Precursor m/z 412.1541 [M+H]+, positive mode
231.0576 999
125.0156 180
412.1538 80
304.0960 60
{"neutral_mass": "411.1462", "candidate_formulas": "C21H22ClN5O2 (+1.5 ppm), C18H26Cl2F3N3 (+3.0 ppm), C21H27F2NOS2 (-8.2 ppm); 145 CHNOPSFCl formulas within 10 ppm", "formula": "C21H22ClN5O2", "fragments": "304.0960 C14H15ClN5O+, 231.0576 C14H12ClO+, 125.0156 C7H6Cl+", "name": "N-[(2-chlorophenyl)(2-methoxyphenyl)methyl]-2-methyl-5H,6H,7H,8H-[1,2,4]triazolo[1,5-a]pyrazine-7-carboxamide", "smiles": "COc1ccccc1C(NC(=O)N1CCn2nc(C)nc2C1)c1ccccc1Cl", "instrument": "Bruker timsTOF Pro 2", "collision_energy": "20 eV", "ccs": "199.3"}
